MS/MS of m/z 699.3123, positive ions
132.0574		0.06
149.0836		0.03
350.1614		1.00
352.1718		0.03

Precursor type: [2M+H]+
What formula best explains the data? C19H19N5O2
Record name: 1-benzyl-N-({3H-imidazo[4,5-b]pyridin-2-yl}methyl)-5-oxopyrrolidine-3-carboxamide
Structure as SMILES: C(c1ccccc1)N1CC(C(=O)NCc2nc3cccnc3[nH]2)CC1=O
Instrument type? Bruker timsTOF Pro 2
Which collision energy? stepped 20/40/60 eV
Collision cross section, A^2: 245.8
